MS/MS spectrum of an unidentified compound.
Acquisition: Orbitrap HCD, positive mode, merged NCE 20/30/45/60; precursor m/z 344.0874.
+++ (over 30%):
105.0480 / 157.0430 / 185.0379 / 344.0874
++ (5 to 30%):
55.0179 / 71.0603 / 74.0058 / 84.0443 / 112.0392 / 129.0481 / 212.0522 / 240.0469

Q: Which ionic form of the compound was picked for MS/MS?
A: [M+H]+
Q: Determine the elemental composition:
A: C14H15F2N3O3S
Q: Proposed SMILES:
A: CN=C1SC(CC(=O)Nc2ccc(OC(F)F)cc2)C(=O)N1C
